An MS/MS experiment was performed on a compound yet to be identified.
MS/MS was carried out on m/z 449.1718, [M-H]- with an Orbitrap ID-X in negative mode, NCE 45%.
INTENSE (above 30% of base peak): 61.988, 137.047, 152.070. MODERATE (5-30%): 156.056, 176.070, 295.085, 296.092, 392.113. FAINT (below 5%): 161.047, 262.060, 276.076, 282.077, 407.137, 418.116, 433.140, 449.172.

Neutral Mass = 450.1804
Precursor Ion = C26H21N6O2-
Fragments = 296.092 C18H10N5-, 295.085 C18H9N5-, 282.077 C17H8N5-
Formula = C26H22N6O2
Rdbe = 19
Groups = methoxy, aniline nitrogen, benzene ring, imidazole
Smiles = c12ccccc1nc1c(n2)c(-c2nc3ccccc3n2C)c(N)n1-c1cc(OC)cc(OC)c1
Name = 1-(3,5-dimethoxyphenyl)-3-(1-methyl-1H-benzimidazol-2-yl)-1H-pyrrolo[2,3-b]quinoxalin-2-amine
